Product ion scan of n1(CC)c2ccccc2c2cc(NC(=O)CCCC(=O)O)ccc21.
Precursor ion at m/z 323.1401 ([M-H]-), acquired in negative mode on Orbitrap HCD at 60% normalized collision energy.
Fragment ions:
tall: 207.055, 180.068
medium: 206.096, 69.034
short: 250.111, 234.079, 71.013, 59.013, 41.003
